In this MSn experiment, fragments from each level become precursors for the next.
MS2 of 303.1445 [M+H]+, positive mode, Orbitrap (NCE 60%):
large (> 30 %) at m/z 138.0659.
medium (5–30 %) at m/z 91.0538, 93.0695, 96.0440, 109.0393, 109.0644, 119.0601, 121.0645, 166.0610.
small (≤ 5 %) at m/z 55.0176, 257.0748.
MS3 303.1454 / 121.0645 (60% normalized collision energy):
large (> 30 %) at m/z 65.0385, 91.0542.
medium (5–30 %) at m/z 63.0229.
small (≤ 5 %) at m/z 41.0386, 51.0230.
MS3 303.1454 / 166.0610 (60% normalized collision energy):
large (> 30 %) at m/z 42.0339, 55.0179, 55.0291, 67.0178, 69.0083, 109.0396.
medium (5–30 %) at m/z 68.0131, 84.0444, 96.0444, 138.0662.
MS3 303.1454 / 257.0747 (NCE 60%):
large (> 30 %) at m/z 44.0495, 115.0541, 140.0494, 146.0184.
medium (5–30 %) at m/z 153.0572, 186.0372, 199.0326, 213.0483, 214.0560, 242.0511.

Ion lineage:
C15H19N4O3+, minus C7H10N4O2 gives C8H9O+
C15H19N4O3+, minus C8H11NO gives C7H8N3O2+
{"formula": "C15H18N4O3", "smiles": "O=c1cc(C)nc(N)n1CC(=O)NCc1ccccc1OC", "name": "2-(2-AMINO-4-METHYL-6-OXO-1,6-DIHYDROPYRIMIDIN-1-YL)-N-[(2-METHOXYPHENYL)METHYL]ACETAMIDE"}
